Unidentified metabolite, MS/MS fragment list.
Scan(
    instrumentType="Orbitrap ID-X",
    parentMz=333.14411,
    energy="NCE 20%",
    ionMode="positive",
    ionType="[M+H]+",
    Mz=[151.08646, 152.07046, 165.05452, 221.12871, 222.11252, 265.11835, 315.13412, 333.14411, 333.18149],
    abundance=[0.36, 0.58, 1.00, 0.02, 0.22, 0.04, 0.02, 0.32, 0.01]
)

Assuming [M+H]+, subtracting the adduct gives 333.14411 - 1.0073 = 332.1368 Da for the neutral.
Candidates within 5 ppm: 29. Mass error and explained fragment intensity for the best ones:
C15H22F2N2O2S -0.5 ppm, 100%
C17H20N2O5 -1.2 ppm, 100%
C12H21ClN6O3 +1.4 ppm, 99%
C10H20N8O3S -3.2 ppm, 100%
Tied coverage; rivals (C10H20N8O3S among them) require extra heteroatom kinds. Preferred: C17H20N2O5, -1.2 ppm, RDBE 9.
Which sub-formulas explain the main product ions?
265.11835 C13H17N2O4+, loss of C4H4O
222.11252 C12H16NO3+, loss of C5H5NO2
165.05452 C9H9O3+, loss of C8H12N2O2
152.07046 C8H10NO2+, loss of C9H11NO3
151.08646 C8H11N2O+, loss of C9H10O4
Cleaved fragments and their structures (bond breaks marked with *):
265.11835 *C(=O)NCCCNC(=O)c1cc(OC)cc(OC)c1
222.11252 *CCCNC(=O)c1cc(OC)cc(OC)c1
165.05452 *C(=O)c1cc(OC)cc(OC)c1
152.07046 *CCCNC(=O)c1ccco1
Compound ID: N-{3-[(3,5-dimethoxybenzoyl)amino]propyl}-2-furamide; molecular formula C17H20N2O5; SMILES COc1cc(OC)cc(C(=O)NCCCNC(=O)c2ccco2)c1
